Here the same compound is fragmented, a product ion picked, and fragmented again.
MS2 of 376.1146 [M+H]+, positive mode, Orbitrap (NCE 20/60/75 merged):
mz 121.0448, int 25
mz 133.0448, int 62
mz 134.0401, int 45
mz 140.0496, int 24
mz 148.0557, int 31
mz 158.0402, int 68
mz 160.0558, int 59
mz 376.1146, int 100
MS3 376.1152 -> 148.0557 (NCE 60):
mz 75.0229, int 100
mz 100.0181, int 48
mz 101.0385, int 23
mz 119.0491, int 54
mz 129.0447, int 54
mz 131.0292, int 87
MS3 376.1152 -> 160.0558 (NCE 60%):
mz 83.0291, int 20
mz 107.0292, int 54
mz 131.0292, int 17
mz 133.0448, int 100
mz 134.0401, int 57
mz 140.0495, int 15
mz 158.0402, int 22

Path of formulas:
C23H16F2NO2+ -(C14H9FO2)-> C9H7FN+
C23H16F2NO2+ -(C13H9FO2)-> C10H7FN+
Formula: C23H15F2NO2
Class: Quinolines and derivatives / Phenylquinolines
Smiles: Cc1c(-c2ccc(-c3ccccc3F)cc2)nc2ccc(F)cc2c1C(=O)O
Name: Brequinar
